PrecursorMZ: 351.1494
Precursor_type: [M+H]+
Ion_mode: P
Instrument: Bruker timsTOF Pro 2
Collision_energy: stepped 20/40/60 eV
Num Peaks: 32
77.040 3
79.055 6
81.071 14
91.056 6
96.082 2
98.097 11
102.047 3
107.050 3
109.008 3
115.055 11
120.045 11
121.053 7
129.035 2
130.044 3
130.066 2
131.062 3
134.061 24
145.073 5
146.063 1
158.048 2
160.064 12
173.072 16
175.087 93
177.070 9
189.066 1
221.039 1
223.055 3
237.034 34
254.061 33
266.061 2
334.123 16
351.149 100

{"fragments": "334.123 C16H20N3O3S+; 254.061 C10H12N3O3S+; 237.034 C10H9N2O3S+; 175.087 C10H11N2O+; 173.072 C10H9N2O+", "formula": "C16H22N4O3S", "rdbe": "8", "smiles": "COc1ccccc1-n1cc(S(=O)(=O)NC2CCCC2CN)cn1"}
